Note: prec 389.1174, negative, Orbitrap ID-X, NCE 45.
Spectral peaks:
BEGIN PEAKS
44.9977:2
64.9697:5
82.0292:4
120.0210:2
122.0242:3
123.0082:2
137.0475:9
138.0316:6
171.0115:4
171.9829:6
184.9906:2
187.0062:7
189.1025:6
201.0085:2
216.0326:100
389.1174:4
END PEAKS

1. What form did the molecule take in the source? [M-H]-
2. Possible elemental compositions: C14H20ClF5N4O (+0.2 ppm), C19H22N2O5S (-0.7 ppm), C13H23N6O4PS (+2.0 ppm), C12H25ClF2N6S2 (+2.1 ppm); 79 CHNOPSFCl formulas within 5 ppm
3. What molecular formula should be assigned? C19H22N2O5S
4. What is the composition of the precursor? C19H21N2O5S-
5. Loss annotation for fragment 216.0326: C11H11NO
6. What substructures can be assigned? lactam; methoxy; sulfonamide; benzene ring
7. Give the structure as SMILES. O=S(=O)(NCC1CC(=O)N(c2ccccc2)C1)c1cc(OC)ccc1OC
